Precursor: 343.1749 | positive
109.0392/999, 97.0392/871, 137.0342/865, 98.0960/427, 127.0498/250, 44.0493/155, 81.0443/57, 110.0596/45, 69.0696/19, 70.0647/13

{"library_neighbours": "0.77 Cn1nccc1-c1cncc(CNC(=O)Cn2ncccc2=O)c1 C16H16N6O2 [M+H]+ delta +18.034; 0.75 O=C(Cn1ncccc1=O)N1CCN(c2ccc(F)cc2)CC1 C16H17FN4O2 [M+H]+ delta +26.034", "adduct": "[M+H]+", "neutral_mass": "342.1692", "candidate_formulas": "C11H19FN10O2 (-0.1 ppm), C16H24F2N4S (-3.9 ppm), C14H27FO8 (-4.0 ppm), C18H22N4O3 (-4.6 ppm), C9H24FN8O3P (-4.9 ppm); 27 CHNOPSFCl formulas within 5 ppm", "formula": "C18H22N4O3", "precursor_ion": "C18H23N4O3+", "smiles": "Cc1cccc(OCC2CCCN(C(=O)Cn3ncccc3=O)C2)n1", "instrument": "Orbitrap ID-X", "collision_energy": "NCE 60%"}
